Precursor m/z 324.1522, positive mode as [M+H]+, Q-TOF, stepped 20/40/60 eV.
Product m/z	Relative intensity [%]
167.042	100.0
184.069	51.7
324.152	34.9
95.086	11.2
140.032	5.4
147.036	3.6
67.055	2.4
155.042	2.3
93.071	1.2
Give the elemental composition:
C16H19F2N3O2
Write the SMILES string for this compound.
c1cc(F)c(F)c2nc(CNC(=O)C(O)C3CCCCC3)[nH]c12
